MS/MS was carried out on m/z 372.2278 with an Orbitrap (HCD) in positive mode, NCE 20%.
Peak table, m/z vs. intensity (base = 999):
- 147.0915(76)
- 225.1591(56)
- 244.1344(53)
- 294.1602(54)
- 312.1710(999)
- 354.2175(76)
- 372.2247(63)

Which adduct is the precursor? [M+H]+. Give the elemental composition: C21H29N3O3. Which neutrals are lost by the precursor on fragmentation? H2O (water) to 354.2175. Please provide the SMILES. CC(C)OCc1ccccc1CC(=O)NC1CC(Cn2cccn2)CC1O.
